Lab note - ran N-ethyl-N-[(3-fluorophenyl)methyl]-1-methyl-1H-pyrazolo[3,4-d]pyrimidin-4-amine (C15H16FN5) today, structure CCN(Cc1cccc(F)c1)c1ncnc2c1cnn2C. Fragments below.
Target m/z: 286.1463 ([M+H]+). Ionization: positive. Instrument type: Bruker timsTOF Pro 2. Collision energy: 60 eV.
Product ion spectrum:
strong, 30-100%: 83.029, 109.045
medium, 5-30%: 133.051
weak, 0-5%: 89.039, 162.078
Collision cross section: 163.3
